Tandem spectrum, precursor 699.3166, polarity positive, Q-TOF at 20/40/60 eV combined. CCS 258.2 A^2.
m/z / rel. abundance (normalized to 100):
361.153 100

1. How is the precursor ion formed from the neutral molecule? [2M+Na]+
2. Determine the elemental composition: C20H22N2O3
